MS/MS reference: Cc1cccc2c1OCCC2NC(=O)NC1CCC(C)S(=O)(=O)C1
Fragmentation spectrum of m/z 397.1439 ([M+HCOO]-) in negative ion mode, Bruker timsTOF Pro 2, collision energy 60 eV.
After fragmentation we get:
strong (>30%): 107.051 [C7H7O-] 162.093 [C10H12NO-]
medium (5-30%): 78.986 [CH3O2S-]
weak (<5%): 106.043 [C7H6O-] 107.018 [C3H7O2S-] 132.046 [C8H6NO-] 134.061 [C8H8NO-]
